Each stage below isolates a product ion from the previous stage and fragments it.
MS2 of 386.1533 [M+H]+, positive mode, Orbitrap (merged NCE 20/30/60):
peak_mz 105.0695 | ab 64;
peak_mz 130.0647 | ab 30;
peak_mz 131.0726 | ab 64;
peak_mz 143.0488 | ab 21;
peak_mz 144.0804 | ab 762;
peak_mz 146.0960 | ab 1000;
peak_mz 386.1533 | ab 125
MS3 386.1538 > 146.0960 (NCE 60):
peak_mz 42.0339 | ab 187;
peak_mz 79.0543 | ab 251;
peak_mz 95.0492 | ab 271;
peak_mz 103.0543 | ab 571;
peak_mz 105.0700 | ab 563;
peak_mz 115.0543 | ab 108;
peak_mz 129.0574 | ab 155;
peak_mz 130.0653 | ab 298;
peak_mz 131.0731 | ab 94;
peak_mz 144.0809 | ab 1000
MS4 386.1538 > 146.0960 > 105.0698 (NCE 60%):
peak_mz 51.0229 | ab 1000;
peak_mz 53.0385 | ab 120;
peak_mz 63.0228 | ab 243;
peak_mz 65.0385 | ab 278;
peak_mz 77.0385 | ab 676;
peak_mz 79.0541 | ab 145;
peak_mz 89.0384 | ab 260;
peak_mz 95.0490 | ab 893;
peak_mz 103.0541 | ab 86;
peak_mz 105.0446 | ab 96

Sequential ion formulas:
C20H24N3O3S+ -(C10H12N2O3S)-> C10H12N+ -(C2H3N)-> C8H9+
Question: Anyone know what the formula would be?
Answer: C20H23N3O3S
Question: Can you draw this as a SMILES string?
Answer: CN1Cc2ccccc2C(NC(=O)c2cc3c(c(S(N)(=O)=O)c2)CCC3)C1
